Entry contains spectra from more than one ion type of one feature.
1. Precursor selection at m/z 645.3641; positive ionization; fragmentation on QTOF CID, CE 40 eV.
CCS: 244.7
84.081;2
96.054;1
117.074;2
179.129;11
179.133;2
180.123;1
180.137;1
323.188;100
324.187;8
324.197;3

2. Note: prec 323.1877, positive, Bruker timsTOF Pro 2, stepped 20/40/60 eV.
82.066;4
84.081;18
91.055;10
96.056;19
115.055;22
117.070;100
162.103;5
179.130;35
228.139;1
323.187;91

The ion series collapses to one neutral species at 322.1784 from 645.3641 as [2M+H]+, 322.1804 from 323.1877 as [M+H]+.
{"formula": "C19H22N4O", "fragments": "from the [2M+H]+ precursor, 323.188 C19H23N4O+; 179.129 C9H15N4+", "smiles": "O=C(C1CCc2ccccc21)N1CCC(Nc2cccnn2)CC1"}
